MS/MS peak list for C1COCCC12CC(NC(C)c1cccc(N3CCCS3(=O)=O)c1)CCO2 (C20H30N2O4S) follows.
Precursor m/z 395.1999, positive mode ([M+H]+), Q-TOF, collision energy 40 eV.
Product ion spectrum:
strong (>30%): 132.081 224.074
medium (5-30%): 74.061 158.097
weak (<5%): 117.058 143.073 160.112
Collision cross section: 194.1
